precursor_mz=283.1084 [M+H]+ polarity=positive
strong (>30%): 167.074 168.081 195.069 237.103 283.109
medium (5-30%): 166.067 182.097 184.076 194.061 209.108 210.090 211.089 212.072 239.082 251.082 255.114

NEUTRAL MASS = 282.1004
FORMULA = C16H14N2O3
RDBE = 11
SMILES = O=C(NCCO)c1cc(-c2ccco2)nc2ccccc12
INSTRUMENT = Bruker timsTOF Pro 2
COLLISION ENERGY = 40 eV
CCS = 165.9
